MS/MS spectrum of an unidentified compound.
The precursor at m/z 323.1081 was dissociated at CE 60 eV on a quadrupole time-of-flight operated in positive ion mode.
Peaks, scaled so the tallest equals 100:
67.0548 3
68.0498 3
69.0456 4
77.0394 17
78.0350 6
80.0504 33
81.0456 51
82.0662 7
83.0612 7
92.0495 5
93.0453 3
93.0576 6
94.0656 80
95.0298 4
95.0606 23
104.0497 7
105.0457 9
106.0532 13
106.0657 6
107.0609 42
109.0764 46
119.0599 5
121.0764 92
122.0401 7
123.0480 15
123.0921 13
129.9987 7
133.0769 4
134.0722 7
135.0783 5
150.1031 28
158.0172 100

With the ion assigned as [M+H]+, the free molecule has mass 323.1081 - 1.0073 = 322.1008.
Mass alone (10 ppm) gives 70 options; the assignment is C15H16ClFN4O, error +3.6 ppm, RDBE 9.
My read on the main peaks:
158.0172 C7H6ClFN+, loss of C8H11N3O
121.0764 C7H9N2+, loss of C8H8ClFN2O
109.0764 C6H9N2+, loss of C9H8ClFN2O
107.0609 C6H7N2+, loss of C9H10ClFN2O
94.0656 C6H8N+, loss of C9H9ClFN3O
Solution: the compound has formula C15H16ClFN4O and SMILES CC1CN(CC(=O)Nc2ccc(Cl)c(F)c2)Cc2c[nH]nc21.
